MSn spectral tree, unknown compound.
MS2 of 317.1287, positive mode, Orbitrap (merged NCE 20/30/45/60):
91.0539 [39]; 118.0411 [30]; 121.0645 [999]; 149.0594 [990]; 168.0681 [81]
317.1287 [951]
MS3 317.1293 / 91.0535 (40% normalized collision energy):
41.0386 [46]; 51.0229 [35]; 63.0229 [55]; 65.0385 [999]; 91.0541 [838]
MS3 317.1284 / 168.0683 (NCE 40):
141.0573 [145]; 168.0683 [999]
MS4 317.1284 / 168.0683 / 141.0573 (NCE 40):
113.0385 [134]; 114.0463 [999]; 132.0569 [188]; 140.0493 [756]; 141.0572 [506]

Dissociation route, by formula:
C20H17N2O2+, minus C13H10N2O2 gives C7H7+
C20H17N2O2+, minus C9H9O2 gives C11H8N2+, minus CHN gives C10H7N+
1. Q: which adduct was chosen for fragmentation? [M+H]+
2. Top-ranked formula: C20H16N2O2
3. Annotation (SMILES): CC(=O)Oc1ccc(Cn2cnc3cc4ccccc4cc32)cc1
